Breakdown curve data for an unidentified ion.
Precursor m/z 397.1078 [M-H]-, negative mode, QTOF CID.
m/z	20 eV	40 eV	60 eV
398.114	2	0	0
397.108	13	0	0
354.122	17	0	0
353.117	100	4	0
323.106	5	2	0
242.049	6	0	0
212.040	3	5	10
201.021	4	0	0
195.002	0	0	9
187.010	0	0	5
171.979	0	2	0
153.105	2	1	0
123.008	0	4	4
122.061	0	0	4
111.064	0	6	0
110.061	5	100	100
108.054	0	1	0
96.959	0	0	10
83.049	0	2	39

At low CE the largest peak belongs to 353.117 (C16H21N2O5S-); by high CE, 110.061 (C6H8NO-) is largest.
1. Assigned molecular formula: C17H22N2O7S
2. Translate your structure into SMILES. c1(OC)ccc(OC)c(S(=O)(=O)N2CCN(C(=O)C3(C(=O)O)CC3)CC2)c1
